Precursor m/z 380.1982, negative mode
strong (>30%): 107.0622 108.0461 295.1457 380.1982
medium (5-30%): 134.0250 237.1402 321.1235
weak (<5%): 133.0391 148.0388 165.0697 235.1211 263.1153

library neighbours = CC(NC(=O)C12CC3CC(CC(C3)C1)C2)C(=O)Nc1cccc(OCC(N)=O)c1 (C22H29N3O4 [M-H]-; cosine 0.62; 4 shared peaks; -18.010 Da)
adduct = [M-H]-
formula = C22H27N3O3
fragments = 321.1235 C19H17N2O3-, 295.1457 C18H19N2O2-, 237.1402 C16H17N2-, 134.0250 C7H4NO2-, 108.0461 C6H6NO-, 107.0622 C6H7N2-
rdbe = 11
groups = amide, urea, benzene ring
smiles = CCCNC(=O)Nc1cccc(OCC(=O)NC2CCCc3ccccc32)c1
instrument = Bruker timsTOF Pro 2
collision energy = 20/40/60 eV combined
ccs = 192.1
